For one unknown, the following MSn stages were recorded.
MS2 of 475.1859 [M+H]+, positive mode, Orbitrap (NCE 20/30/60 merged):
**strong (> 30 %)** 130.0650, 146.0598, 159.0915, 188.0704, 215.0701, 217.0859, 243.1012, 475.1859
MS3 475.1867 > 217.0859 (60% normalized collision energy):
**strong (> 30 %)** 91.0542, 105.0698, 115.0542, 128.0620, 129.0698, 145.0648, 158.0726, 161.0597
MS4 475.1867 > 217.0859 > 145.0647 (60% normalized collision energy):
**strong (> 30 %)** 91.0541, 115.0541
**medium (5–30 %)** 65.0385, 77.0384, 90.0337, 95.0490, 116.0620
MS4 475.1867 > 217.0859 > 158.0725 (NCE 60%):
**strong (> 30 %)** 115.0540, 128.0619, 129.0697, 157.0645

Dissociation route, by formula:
C27H27N2O6+ -(C14H14N2O3)-> C13H13O3+ -(C3H4O2)-> C10H9O+
C27H27N2O6+ -(C14H14N2O3)-> C13H13O3+ -(C2H3O2)-> C11H10O+
Question: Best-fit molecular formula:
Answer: C27H26N2O6
Question: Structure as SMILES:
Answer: Cc1cc(OC(C)C(=O)NC(Cc2c[nH]c3ccccc23)C(=O)O)c2c3c(c(=O)oc2c1)CCC3
Question: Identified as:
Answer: EiM07-17202
